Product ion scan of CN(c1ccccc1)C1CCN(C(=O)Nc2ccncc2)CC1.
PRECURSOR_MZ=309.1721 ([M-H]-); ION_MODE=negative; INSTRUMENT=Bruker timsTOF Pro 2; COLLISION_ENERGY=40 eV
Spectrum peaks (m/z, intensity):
91.0300|4.6% <C5H3N2->
93.0459|14.5% <C5H5N2->
93.0555|2.0%
106.0664|99.2% <C7H8N->
119.0258|100.0% <C6H3N2O->
202.0971|2.7% <C11H12N3O->
309.1722|14.6% <C18H21N4O->
CCS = 184.8
